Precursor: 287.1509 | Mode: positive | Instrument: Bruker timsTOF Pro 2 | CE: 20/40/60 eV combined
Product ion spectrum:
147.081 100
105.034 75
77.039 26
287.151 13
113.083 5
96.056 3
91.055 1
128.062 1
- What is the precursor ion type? [M+H]+
- Write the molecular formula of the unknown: C15H18N4O2
- Please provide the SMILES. O=C(NCCc1ncn[nH]1)C1(c2ccccc2)CCCO1
